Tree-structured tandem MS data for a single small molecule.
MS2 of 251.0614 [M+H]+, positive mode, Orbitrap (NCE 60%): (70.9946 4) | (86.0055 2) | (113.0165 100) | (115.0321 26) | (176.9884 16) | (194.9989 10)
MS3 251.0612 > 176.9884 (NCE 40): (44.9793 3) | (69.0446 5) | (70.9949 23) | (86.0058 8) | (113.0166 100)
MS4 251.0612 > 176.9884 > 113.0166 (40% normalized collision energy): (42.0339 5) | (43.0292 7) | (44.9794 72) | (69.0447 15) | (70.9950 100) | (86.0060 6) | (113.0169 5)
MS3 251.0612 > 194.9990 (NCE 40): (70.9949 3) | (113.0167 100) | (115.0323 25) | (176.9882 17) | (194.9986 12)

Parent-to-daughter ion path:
C8H16N2O3PS+ -(C4H10O)-> C4H6N2O2PS+ -(HO2P)-> C4H5N2S+
C8H16N2O3PS+ -(C4H8)-> C4H8N2O3PS+
- Molecular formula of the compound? C8H15N2O3PS
- Structural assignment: CCOP(=O)(Cc1csc(N)n1)OCC
